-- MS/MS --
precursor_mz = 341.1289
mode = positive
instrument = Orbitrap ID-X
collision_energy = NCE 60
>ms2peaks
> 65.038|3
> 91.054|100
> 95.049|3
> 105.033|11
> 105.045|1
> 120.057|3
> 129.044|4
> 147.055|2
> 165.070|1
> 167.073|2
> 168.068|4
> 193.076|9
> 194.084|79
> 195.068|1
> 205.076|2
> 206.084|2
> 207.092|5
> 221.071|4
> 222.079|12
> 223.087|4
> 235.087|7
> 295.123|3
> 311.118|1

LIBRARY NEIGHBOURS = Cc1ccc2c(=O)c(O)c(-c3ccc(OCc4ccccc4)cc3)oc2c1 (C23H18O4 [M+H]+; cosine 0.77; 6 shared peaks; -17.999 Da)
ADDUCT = [M+H]+
FORMULA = C22H16N2O2
RDBE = 16
SMILES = O=C(COc1cccc(-c2cnc3ccccc3n2)c1)c1ccccc1
